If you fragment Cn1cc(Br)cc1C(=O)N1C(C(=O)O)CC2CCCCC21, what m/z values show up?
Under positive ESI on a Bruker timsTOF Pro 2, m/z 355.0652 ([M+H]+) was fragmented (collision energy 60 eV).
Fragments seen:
- strong [30-100%]: 130.950 157.961 [C5H5BrN+] 185.956 [C6H5BrNO+]
- medium [5-30%]: 78.035 [C5H4N+] 79.042 [C5H5N+]
- weak [0-5%]: 81.070 [C6H9+] 107.037 [C6H5NO+] 116.934 124.113 [C8H14N+]
